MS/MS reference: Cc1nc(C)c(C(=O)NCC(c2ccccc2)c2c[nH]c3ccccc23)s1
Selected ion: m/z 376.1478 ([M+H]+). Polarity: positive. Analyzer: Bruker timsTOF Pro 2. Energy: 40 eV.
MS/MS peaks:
70.9952 [0.03]
73.0111 [0.04]
103.0552 [0.06]
112.0224 [0.14]
113.0302 [0.28]
114.0382 [0.26]
127.0462 [0.04]
140.0174 [1.00]
157.0440 [0.16]
169.0438 [0.16]
220.1128 [0.27]
Ion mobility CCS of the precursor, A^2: 192.2
